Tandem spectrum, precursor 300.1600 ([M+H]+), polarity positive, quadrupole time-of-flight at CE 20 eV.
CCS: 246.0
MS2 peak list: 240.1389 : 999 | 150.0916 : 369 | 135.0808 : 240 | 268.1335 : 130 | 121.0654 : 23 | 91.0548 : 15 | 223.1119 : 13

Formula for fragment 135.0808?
C9H11O+
Loss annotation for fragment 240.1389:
C2H4O2
Determine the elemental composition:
C18H21NO3
Double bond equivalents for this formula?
9
Which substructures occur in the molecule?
amide, methoxy, benzene ring
Which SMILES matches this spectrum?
O(C)C(C(=O)NCCc1ccccc1OC)c1ccccc1
